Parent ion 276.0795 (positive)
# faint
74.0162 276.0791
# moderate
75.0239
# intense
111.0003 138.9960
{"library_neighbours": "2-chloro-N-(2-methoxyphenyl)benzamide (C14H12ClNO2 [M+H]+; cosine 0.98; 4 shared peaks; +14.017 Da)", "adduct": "[M+H]+", "neutral_mass": "275.0713", "formula": "C15H14ClNO2", "fragments": "138.9960 C7H4ClO+; 111.0003 C6H4Cl+; 75.0239 C6H3+", "groups": "amide, benzene ring, aryl chloride", "smiles": "CCOc1ccccc1NC(=O)c1ccccc1Cl", "instrument": "Bruker timsTOF Pro 2", "collision_energy": "20/40/60 eV combined"}
